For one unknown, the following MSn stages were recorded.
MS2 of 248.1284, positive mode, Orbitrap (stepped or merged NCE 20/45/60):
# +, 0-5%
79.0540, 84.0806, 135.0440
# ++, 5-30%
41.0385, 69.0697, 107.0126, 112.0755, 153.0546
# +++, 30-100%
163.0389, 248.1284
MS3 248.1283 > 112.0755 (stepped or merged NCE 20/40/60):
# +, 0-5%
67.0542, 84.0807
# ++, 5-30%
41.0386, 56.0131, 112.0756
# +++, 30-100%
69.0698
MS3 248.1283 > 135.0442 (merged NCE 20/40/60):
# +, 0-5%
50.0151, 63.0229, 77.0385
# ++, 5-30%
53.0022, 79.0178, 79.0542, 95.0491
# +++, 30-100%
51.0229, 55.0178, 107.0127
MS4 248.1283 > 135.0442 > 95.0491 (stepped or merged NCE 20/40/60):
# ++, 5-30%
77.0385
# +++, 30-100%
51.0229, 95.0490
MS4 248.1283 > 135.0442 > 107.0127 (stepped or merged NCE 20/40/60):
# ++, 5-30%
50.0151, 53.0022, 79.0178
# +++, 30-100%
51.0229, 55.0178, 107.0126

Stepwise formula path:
C14H18NO3+ -(C8H8O2)-> C6H10NO+
C14H18NO3+ -(C6H11NO)-> C8H7O2+ -(C2O)-> C6H7O+
C14H18NO3+ -(C6H11NO)-> C8H7O2+ -(C2H4)-> C6H3O2+
{"adduct": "[M+H]+", "formula": "C14H17NO3", "smiles": "O=C(c1ccc2c(c1)OCCO2)N1CCCCC1"}
